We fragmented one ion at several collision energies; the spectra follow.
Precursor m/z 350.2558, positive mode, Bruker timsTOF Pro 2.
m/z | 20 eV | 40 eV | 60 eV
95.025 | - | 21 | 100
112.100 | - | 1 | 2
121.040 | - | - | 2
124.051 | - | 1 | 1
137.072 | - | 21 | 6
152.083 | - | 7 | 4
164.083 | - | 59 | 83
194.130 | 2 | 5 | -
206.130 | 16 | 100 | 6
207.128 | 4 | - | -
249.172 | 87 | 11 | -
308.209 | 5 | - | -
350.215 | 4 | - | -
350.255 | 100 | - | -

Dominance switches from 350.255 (C18H32N5O2+) to 95.025 (C4H3N2O+) across the collision energy range.
Which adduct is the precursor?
[M+H]+
Main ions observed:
249.172 C13H21N4O+, 206.130 C11H16N3O+, 164.083 C8H10N3O+, 137.072 C7H9N2O+, 95.025 C4H3N2O+
Chemical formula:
C18H31N5O2
SMILES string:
CCN(CC)C(=O)CN1CCCN(C(=O)c2ccnn2C(C)C)CC1
Name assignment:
N,N-diethyl-2-{4-[1-(propan-2-yl)-1H-pyrazole-5-carbonyl]-1,4-diazepan-1-yl}acetamide
